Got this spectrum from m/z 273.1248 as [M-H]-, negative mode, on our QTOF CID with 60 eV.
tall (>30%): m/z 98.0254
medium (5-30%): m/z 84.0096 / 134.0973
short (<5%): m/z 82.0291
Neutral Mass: 274.1317
Formula: C15H18N2O3
Fragments: 134.0973 C9H12N-, 98.0254 C4H4NO2-, 84.0096 C3H2NO2-
Smiles: CC(C)c1ccc(NC(=O)CN2C(=O)CCC2=O)cc1
